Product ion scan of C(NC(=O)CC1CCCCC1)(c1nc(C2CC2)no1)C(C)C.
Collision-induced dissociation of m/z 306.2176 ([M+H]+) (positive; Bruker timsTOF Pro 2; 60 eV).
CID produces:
ABUNDANT (30-100%): 72.0812 [C4H10N+],97.1020 [C7H13+] | LESS ABUNDANT (5-30%): 69.0704 [C5H9+],83.0859 [C6H11+] | LOW ABUNDANCE (0-5%): 111.0569 [C5H7N2O+]
Ion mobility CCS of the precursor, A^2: 178.5
